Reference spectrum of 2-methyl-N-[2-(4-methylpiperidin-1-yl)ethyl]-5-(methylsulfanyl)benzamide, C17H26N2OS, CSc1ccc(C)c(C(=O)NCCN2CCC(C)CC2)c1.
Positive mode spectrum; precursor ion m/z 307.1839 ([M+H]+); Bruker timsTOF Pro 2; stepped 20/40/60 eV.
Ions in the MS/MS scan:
208.0796/1.00
307.1848/0.64
165.0374/0.54
137.0425/0.51
122.0189/0.12
100.1126/0.08
193.0559/0.08
91.0544/0.07
126.1280/0.07
210.0770/0.06
104.0615/0.05
121.0111/0.04
CCS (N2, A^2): 179.6
